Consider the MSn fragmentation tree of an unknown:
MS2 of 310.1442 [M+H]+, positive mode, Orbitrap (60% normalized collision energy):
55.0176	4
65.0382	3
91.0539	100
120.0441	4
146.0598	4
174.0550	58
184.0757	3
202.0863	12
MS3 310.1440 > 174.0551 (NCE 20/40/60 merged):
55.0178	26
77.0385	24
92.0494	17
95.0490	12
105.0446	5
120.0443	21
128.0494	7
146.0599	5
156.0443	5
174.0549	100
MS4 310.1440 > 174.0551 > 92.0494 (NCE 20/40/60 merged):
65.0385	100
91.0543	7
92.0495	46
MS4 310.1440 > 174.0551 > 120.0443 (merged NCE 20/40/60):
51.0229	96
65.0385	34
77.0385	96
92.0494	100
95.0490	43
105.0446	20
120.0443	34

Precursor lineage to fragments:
C19H20NO3+ -(C9H12O)-> C10H8NO2+ -(C3H2O)-> C7H6NO+
{"formula": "C19H19NO3", "smiles": "O=c1c(CCCOCc2ccccc2)c(O)[nH]c2ccccc12"}
